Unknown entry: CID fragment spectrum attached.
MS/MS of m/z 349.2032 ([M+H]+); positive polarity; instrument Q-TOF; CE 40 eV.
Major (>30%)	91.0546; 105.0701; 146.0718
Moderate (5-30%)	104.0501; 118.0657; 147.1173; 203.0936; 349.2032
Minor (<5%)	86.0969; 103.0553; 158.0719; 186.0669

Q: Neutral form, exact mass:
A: 348.1950
Q: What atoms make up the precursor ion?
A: C21H25N4O+
Q: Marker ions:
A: 91.0546 = benzyl/tropylium
Q: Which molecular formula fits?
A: C21H24N4O
Q: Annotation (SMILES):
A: c1ccccc1C(NC(=O)Cn1cnc(-c2ccccc2)n1)C(C)(C)C
